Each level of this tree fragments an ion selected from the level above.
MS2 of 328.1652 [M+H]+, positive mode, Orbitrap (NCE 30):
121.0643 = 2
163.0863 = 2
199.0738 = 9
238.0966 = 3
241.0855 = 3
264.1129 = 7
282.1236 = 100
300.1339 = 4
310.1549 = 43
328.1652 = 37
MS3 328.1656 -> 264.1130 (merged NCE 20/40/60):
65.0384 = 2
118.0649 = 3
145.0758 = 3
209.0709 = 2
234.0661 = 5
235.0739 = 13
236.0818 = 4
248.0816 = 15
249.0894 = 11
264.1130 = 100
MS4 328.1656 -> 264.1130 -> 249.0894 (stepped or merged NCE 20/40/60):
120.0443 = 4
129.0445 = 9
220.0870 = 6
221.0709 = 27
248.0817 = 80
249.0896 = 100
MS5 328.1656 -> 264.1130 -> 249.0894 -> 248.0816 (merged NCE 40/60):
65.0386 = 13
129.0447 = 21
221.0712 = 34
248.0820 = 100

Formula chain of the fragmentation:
C18H22N3O3+ -(C2H8O2)-> C16H14N3O+ -(CH3)-> C15H11N3O+ -(H)-> C15H10N3O+
Question: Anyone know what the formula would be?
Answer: C18H21N3O3
Question: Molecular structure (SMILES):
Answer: CCOc1ccccc1NC(=O)c1cc(C2CCOCC2)ncn1
